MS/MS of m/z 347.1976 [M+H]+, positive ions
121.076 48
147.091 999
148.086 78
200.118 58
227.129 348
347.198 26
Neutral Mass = 346.1906
Candidate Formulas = C12H23F5N6 (-0.3 ppm), C14H29F3N2O2S (+0.4 ppm), C20H22N6 (-0.8 ppm), C9H24F2N8O4 (+4.2 ppm); 21 CHNOPSFCl formulas within 5 ppm
Formula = C20H22N6
Precursor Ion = C20H23N6+
Fragments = 227.129 C13H15N4+, 148.086 C8H10N3+, 147.091 C9H11N2+
Groups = benzene ring; pyridine; piperazine
Smiles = Cc1cccc(-c2nnc(C)c(N3CCN(c4ccccn4)CC3)n2)c1
Name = 6-METHYL-3-(3-METHYLPHENYL)-5-[4-(PYRIDIN-2-YL)PIPERAZIN-1-YL]-1,2,4-TRIAZINE
Instrument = Orbitrap ID-X
Collision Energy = NCE 45%
